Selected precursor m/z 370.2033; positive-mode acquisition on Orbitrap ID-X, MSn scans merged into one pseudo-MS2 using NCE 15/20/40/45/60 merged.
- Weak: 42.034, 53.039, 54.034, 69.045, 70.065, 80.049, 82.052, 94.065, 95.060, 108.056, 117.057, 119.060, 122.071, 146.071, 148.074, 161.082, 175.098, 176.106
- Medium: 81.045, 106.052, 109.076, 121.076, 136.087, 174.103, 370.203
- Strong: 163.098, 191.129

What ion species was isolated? [M+H]+
Possible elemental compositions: C20H24FN5O (-1.3 ppm), C14H32ClN5O2S (-1.4 ppm), C15H24F5N5 (+2.3 ppm); 21 CHNOPSFCl formulas within 5 ppm
Which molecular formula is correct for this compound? C20H24FN5O
What's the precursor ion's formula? C20H25FN5O+
Note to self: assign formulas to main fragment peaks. 191.129 C10H15N4+; 174.103 C10H12N3+; 163.098 C8H11N4+; 136.087 C7H10N3+; 109.076 C6H9N2+; 70.065 C4H8N+
Which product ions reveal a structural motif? 70.065 = pyrrolinium (proline/pyrrolidine immonium)
Give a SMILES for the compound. Cc1nc(C(=O)N2CCCc3cc(F)ccc32)nc(N2CCC(N)C2)c1C
